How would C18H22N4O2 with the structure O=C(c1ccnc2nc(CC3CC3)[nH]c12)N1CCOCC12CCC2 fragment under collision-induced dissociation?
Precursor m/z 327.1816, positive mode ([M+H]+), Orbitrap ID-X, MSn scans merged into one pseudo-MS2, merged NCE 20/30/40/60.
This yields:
(243.124 100) [C13H15N4O+]  (327.182 39) [C18H23N4O2+]  (218.093 35)  (199.098 21) [C11H11N4+]
(158.059 14) [C8H6N4+]  (157.064 13) [C9H7N3+]  (172.087 12) [C10H10N3+]  (190.098 10)
